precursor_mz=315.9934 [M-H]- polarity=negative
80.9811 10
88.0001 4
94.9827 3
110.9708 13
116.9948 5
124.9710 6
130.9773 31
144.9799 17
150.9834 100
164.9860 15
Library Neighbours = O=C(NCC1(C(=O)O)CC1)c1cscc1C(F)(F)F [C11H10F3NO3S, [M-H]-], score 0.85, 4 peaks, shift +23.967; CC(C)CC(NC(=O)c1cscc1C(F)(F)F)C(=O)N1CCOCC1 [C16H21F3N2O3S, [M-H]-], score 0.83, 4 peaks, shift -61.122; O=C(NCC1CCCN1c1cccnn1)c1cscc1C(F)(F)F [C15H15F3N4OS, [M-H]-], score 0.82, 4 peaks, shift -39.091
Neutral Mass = 317.0003
Formula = C9H10F3NO4S2
Fragments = 150.9834 C5H2F3S-; 130.9773 C5HF2S-; 110.9708 C5FS-
Smiles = O=S(=O)(c1ccc(C(F)(F)F)s1)N(C)CCC(=O)O
Instrument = Bruker timsTOF Pro 2
Collision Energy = 60 eV
Ccs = 159.6
